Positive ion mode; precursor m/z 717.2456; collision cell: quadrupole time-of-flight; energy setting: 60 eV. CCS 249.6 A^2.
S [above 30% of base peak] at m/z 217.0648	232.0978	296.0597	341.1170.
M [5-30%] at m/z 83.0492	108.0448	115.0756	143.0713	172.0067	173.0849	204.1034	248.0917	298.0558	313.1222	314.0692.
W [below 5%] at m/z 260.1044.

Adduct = [2M+H]+
Formula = C15H22N2O6S
Fragments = 296.0597 C13H14NO5S+, 248.0917 C13H14NO4+, 232.0978 C13H14NO3+, 204.1034 C12H14NO2+, 172.0067 C6H6NO3S+, 143.0713 C7H11O3+, 115.0756 C6H11O2+, 108.0448 C6H6NO+
Smiles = CN(C)S(=O)(=O)c1ccc(O)c(NC(=O)CC(C)(C)CC(=O)O)c1
